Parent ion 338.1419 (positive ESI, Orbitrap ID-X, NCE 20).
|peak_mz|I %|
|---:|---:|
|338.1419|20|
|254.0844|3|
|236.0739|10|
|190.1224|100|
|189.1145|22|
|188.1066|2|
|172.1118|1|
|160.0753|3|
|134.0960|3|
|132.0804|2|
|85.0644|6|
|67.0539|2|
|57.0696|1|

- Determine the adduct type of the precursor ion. [M+H]+
- Top-ranked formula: C17H23NO4S
- Any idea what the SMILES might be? CC(C(=O)N1CCc2ccccc2C1)S(=O)(=O)C1CCOCC1
